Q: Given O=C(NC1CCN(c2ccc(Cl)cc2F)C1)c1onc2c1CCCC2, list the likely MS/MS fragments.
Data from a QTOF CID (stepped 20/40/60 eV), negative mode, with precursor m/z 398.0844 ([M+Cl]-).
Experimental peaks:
116.9289 / 0.04
120.0449 / 0.05
122.0620 / 0.21
198.0347 / 0.05
362.1065 / 1.00
398.0879 / 0.03
